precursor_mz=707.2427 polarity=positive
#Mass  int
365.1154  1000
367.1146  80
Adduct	[2M+Na]+
Formula	C16H18N6OS
Instrument	Bruker timsTOF Pro 2
Collision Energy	20 eV
Ccs	254.3
